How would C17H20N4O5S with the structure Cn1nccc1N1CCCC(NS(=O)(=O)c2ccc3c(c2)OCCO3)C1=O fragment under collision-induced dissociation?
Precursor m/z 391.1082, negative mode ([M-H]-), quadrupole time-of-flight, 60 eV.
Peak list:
  214.018 [36]
  199.007 [57]
  135.045 [100]
  123.009 [9]
  122.026 [76]
  107.014 [14]
  96.057 [20]
  94.030 [8]
CCS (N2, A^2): 191.2
